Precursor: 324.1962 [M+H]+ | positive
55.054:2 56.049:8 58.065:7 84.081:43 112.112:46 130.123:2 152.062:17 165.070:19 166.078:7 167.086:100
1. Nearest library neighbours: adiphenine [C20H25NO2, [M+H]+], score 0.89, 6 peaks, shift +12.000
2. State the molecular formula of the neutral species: C21H25NO2
3. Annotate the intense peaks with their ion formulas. 167.086 C13H11+; 165.070 C13H9+; 112.112 C7H14N+; 84.081 C5H10N+; 56.049 C3H6N+
4. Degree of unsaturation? 10
5. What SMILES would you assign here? c1(C(C(=O)OC2CCCN(CC)C2)c2ccccc2)ccccc1
6. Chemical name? piperidolate
7. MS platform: Orbitrap ID-X
8. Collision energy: 60% (normalized)
